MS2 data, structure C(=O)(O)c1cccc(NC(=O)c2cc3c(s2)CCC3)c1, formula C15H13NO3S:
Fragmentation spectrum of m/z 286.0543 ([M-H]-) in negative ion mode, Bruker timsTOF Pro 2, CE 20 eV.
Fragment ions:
+++ above 30% of base peak	242.064 [C14H12NOS-]; 286.054 [C15H12NO3S-]
++ 5-30%	123.026 [C7H7S-]; 92.050 [C6H6N-]; 162.021 [C8H4NO3-]
+ below 5%	166.034 [C8H8NOS-]
